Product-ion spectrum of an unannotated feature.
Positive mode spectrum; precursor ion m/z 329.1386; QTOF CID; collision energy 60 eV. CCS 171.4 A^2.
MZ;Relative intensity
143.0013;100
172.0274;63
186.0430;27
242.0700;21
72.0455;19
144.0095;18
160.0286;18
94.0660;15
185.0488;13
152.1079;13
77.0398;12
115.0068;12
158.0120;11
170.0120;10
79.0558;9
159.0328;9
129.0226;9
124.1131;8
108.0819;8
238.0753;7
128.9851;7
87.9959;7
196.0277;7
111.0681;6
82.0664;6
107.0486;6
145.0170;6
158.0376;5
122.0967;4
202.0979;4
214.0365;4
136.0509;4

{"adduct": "[M+H]+", "formula": "C14H21ClN4O3", "smiles": "COc1ncc(Cl)c(N2CCCC(O)(CC(=O)N(C)C)C2)n1"}
